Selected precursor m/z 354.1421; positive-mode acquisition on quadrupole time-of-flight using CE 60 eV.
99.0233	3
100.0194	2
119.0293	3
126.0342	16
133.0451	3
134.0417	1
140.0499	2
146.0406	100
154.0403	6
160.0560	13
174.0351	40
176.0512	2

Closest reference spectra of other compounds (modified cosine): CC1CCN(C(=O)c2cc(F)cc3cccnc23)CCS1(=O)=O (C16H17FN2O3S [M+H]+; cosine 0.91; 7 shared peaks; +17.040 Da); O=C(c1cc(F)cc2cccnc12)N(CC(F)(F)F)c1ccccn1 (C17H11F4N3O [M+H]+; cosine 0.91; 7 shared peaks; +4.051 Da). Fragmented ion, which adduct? [M+H]+. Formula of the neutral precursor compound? C20H17F2N3O. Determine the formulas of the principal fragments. 174.0351 C10H5FNO+; 160.0560 C10H7FN+; 146.0406 C9H5FN+; 126.0342 C9H4N+; 119.0293 C8H4F+. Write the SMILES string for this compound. O=C(Nc1c(F)cccc1N1CCCC1)c1cc(F)cc2cccnc12. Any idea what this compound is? 6-fluoro-N-[2-fluoro-6-(pyrrolidin-1-yl)phenyl]quinoline-8-carboxamide.
